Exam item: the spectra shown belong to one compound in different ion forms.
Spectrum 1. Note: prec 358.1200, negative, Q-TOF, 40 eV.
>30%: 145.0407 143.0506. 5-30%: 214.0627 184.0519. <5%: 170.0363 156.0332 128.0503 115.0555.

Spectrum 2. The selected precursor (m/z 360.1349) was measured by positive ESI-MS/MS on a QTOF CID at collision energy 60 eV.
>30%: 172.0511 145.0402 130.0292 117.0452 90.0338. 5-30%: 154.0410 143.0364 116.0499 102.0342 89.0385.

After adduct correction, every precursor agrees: 359.1273 from 358.1200 as [M-H]-; 359.1276 from 360.1349 as [M+H]+.
formula	C21H17N3O3
fragments	from the [M+H]+ precursor, 172.0511 C9H6N3O+, 154.0410 C9H4N3+, 145.0402 C8H5N2O+, 130.0292 C8H4NO+, 117.0452 C7H5N2+
smiles	c1cccc2ccc(OCCNC(=O)c3n[nH]c(=O)c4ccccc34)cc12
